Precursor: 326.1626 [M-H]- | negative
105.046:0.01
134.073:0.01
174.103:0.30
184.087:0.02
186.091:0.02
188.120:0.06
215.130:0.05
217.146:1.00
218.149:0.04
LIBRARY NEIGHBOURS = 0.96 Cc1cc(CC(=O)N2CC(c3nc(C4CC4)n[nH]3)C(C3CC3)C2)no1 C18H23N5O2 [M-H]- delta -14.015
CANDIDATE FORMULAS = C9H23ClFN9O (+0.2 ppm), C17H21N5O2 (+1.1 ppm), C12H19F2N9 (-10.0 ppm); 30 CHNOPSFCl formulas within 10 ppm
FORMULA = C17H21N5O2
FRAGMENTS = 217.146 C12H17N4-, 215.130 C12H15N4-, 188.120 C11H14N3-, 174.103 C10H12N3-
RDBE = 10
SMILES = Cc1ocnc1C(=O)N1CC(c2nc(C3CC3)n[nH]2)C(C2CC2)C1
INSTRUMENT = Bruker timsTOF Pro 2
COLLISION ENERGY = 40 eV
CCS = 195.1
